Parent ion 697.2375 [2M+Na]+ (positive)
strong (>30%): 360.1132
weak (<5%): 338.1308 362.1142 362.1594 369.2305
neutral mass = 337.1238
formula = C16H17F2N3O3
instrument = Bruker timsTOF Pro 2
collision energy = 40 eV
ccs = 244.1
